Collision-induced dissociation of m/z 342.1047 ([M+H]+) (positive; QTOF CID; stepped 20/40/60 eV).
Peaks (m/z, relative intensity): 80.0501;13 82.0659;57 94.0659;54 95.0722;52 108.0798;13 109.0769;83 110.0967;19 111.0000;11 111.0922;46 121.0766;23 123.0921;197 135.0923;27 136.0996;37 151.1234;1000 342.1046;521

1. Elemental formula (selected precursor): C15H21ClN3O2S+
2. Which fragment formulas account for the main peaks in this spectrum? 151.1234 C9H15N2+; 123.0921 C7H11N2+; 111.0922 C6H11N2+; 109.0769 C6H9N2+; 94.0659 C6H8N+
3. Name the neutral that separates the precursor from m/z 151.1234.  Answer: C6H6ClNO2S
4. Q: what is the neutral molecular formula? C15H20ClN3O2S
5. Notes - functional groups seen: sulfonamide, benzene ring, pyrazole, aryl chloride
6. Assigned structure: Cc1nn(C)c(C)c1CC(C)NS(=O)(=O)c1ccc(Cl)cc1
7. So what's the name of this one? 4-chloro-N-[1-(1,3,5-trimethyl-1H-pyrazol-4-yl)propan-2-yl]benzene-1-sulfonamide
